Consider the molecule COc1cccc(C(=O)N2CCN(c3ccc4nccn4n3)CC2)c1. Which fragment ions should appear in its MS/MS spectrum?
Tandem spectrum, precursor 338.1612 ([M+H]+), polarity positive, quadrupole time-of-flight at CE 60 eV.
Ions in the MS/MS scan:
77.0388:35[C6H5+] 92.0266:19 93.0452:10[C5H5N2+] 106.0525:5 107.0512:58[C7H7O+] 118.0403:10[C6H4N3+] 119.0482:15[C8H7O+] 120.0559:88[C6H6N3+] 121.0283:7[C7H5O2+] 134.0589:6 135.0464:64[C8H7O2+] 145.0515:17[C7H5N4+] 147.0670:100[C7H7N4+] 159.0682:10[C8H7N4+] 161.0837:33[C8H9N4+] 172.0760:6[C11H10NO+] 173.0829:13[C9H9N4+] 188.0718:15[C11H10NO2+] 202.1091:29[C10H12N5+] 204.1020:11[C12H14NO2+]
